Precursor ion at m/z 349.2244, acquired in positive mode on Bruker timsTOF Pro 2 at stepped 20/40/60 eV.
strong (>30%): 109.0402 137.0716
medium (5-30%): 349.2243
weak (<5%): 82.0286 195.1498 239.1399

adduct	[M+H]+
formula	C18H28N4O3
rdbe	7
groups	amide; piperidine; pyrazole
smiles	CCn1ncc(C(=O)N2CCC(CC3OCCC3C(N)=O)CC2)c1C
name	(2R,3R)-2-{[1-(1-ethyl-5-methyl-1H-pyrazole-4-carbonyl)piperidin-4-yl]methyl}oxolane-3-carboxamide
